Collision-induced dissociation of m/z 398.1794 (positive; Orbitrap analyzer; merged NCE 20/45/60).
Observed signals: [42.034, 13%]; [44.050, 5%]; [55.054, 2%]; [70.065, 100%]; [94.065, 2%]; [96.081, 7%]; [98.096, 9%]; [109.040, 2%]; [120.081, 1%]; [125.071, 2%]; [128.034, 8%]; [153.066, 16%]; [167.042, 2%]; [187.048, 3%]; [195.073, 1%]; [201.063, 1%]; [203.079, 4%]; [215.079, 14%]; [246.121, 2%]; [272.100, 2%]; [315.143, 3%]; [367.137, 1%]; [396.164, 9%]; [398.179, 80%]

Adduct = [M+H]+
Neutral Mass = 397.1726
Fragments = 215.079 C10H10F3N2+, 153.066 C7H9N2O2+, 98.096 C6H12N+, 70.065 C4H8N+, 42.034 C2H4N+
Formula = C18H22F3N5O2
Rdbe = 9
Smiles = Cc1cnc(C(=O)N2CCn3c(C(F)(F)F)nc(C4CCN(C)CC4)c3C2)o1
